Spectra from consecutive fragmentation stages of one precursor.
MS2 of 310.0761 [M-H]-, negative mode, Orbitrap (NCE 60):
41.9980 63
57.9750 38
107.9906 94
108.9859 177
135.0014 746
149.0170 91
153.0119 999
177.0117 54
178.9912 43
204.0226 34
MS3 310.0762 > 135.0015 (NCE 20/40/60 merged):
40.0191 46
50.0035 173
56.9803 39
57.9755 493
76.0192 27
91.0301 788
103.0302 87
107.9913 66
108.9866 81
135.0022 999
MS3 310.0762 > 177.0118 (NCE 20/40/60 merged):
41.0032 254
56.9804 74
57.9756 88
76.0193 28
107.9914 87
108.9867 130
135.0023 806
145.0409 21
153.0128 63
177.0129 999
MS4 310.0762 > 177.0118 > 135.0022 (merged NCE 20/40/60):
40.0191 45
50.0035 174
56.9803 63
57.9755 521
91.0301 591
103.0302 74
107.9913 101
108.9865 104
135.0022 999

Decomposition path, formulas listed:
C15H12N5OS- -(C9H9N3O)-> C6H3N2S-
C15H12N5OS- -(C7H7N3)-> C8H5N2OS- -(C2H2O)-> C6H3N2S-
Formula: C15H13N5OS
Smiles: O=C(NC1CN(c2ccccn2)C1)c1ccc2nsnc2c1
